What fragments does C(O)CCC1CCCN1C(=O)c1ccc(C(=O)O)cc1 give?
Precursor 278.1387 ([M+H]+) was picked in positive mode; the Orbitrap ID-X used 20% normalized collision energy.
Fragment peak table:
- HIGH, > 30 %: 149.0233 278.1386 260.1280
- MID, 5–30 %: 95.0854 112.1120 166.0498 218.0814 113.0960 178.0499
- LOW, ≤ 5 %: 248.1279 71.0490
